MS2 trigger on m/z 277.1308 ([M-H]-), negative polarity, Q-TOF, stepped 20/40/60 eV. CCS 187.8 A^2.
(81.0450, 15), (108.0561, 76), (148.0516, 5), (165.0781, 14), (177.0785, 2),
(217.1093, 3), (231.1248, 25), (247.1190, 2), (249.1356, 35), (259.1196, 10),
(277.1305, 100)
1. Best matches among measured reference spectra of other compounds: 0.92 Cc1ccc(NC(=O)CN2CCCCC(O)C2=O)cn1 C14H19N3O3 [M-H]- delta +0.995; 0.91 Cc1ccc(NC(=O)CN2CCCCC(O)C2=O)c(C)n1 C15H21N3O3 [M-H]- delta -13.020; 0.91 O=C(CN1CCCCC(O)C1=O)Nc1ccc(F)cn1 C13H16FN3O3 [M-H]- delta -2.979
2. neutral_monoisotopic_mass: 278.1379
3. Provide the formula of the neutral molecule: C13H18N4O3
4. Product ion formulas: 249.1356 C12H17N4O2-; 231.1248 C12H15N4O-; 108.0561 C5H6N3-
5. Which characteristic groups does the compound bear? amide, lactam, alcohol, pyrimidine
6. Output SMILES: Cc1ncc(NC(=O)CN2CCCCC(O)C2=O)cn1
